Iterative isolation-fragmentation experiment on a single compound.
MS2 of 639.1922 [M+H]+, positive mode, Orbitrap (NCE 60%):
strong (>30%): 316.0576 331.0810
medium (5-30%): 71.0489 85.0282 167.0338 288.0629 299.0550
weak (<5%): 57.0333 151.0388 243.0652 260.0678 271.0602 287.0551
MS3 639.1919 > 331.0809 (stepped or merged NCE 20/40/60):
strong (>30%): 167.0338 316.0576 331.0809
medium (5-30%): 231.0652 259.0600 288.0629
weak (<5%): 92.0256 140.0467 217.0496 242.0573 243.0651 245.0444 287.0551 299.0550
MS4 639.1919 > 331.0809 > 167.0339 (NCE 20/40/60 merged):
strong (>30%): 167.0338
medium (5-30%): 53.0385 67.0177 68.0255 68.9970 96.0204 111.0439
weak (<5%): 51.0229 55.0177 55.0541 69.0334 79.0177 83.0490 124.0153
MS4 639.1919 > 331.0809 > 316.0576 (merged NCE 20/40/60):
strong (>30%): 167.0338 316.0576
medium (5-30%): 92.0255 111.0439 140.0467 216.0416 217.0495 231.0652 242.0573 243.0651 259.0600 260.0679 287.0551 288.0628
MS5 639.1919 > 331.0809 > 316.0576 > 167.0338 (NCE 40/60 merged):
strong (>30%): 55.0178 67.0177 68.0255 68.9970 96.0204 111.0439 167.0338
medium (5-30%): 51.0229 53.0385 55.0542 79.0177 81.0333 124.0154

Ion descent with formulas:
C29H35O16+ -(C12H20O9)-> C17H15O7+ -(C9H8O3)-> C8H7O4+
C29H35O16+ -(C12H20O9)-> C17H15O7+ -(CH3)-> C16H12O7+ -(C8H5O3)-> C8H7O4+
1. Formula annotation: C29H34O16
2. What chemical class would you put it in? Phenylpropanoids and polyketides > Flavonoids
3. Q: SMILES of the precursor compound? COc1cc(O)c2c(=O)c(OC3OC(COC4OC(C)C(O)C(O)C4O)C(O)C(O)C3O)c(-c3ccc(OC)c(O)c3)oc2c1
4. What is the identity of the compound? Ombuoside
